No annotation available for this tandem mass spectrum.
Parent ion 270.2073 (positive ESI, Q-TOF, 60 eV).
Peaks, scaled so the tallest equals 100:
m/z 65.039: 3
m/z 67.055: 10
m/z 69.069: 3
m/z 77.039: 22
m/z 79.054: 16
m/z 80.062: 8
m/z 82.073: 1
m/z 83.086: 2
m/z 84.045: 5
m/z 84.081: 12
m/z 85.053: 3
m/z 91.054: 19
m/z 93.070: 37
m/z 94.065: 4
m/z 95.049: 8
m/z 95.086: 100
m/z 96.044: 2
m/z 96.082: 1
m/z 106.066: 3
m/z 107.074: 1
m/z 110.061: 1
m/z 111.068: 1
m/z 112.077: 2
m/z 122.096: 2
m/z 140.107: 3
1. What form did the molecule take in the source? [M+H]+
2. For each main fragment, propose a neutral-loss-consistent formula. 95.086 C7H11+; 95.049 C6H7O+; 93.070 C7H9+; 91.054 C7H7+; 84.081 C5H10N+; 79.054 C6H7+; 77.039 C6H5+; 67.055 C5H7+
3. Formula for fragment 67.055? C5H7+
4. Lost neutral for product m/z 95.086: C8H17NO3
5. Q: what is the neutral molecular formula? C15H27NO3
6. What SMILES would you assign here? CC(C)C1OCCC1C(=O)NC1CCC(CO)CC1
7. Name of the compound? 2-(propan-2-yl)-N-[(1r,4r)-4-(hydroxymethyl)cyclohexyl]oxolane-3-carboxamide
